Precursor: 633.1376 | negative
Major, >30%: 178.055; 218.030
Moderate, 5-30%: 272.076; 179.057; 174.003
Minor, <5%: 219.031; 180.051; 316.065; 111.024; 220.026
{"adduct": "[2M-H]-", "formula": "C13H16FNO5S", "fragments": "272.076 C12H15FNO3S-, 218.030 C8H9FNO3S-, 178.055 C6H12NO3S-, 174.003 C6H5FNO2S-", "rdbe": "6", "smiles": "O=C(O)c1cc(F)cc(S(=O)(=O)NCCOC2CCC2)c1", "instrument": "Bruker timsTOF Pro 2", "collision_energy": "60 eV", "ccs": "246.7"}
